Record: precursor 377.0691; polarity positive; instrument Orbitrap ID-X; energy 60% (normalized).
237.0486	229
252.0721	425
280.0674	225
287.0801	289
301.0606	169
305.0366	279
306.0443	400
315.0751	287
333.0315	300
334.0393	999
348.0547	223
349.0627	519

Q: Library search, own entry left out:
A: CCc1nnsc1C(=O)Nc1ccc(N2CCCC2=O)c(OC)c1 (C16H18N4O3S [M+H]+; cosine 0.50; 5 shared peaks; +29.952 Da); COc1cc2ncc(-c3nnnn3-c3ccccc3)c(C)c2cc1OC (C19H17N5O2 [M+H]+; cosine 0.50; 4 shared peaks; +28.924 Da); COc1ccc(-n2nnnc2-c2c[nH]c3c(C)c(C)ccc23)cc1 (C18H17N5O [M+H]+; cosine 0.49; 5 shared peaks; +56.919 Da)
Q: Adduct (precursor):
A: [M+H]+
Q: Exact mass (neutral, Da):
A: 376.0606
Q: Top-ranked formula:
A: C17H11F3N4OS
Q: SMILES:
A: Cc1cc(C)c2c(n1)sc1c(=O)n(-c3cccc(C(F)(F)F)c3)nnc12
